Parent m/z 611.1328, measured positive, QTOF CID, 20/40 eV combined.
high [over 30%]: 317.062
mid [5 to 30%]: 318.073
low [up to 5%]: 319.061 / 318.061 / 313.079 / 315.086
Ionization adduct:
[2M+Na]+
Neutral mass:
294.0726
Neutral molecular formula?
C15H15FO3S
